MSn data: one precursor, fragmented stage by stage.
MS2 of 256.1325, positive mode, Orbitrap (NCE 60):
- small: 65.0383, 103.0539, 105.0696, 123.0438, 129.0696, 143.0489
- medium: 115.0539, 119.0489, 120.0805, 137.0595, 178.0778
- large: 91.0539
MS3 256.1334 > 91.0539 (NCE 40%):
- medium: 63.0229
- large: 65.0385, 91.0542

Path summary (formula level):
C16H18NO2+ -(C9H11NO2)-> C7H7+
1. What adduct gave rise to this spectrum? [M+H]+
2. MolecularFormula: C16H17NO2
3. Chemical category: Benzazepines
4. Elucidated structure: Oc1cc2c(cc1O)C(c1ccccc1)CNCC2
